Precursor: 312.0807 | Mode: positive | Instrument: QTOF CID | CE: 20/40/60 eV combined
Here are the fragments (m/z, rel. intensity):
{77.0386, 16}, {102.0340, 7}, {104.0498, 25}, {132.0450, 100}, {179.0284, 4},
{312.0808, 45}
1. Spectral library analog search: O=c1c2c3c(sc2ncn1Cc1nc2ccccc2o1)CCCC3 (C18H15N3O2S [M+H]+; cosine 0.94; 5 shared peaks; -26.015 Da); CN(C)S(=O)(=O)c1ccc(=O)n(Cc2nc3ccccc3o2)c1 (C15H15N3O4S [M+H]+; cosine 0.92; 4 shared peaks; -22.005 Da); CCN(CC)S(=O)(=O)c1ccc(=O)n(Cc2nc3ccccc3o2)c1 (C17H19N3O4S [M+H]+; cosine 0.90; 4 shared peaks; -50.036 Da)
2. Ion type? [M+H]+
3. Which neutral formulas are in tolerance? C16H13N3O2S (+1.9 ppm), C13H11F6NO (-3.4 ppm), C8H18ClN7S2 (-6.2 ppm); 60 CHNOPSFCl formulas within 10 ppm
4. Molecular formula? C16H13N3O2S
5. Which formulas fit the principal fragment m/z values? 179.0284 C8H7N2OS+, 132.0450 C8H6NO+, 104.0498 C7H6N+, 102.0340 C7H4N+, 77.0386 C6H5+
6. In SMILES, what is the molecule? Cc1sc2ncn(Cc3nc4ccccc4o3)c(=O)c2c1C
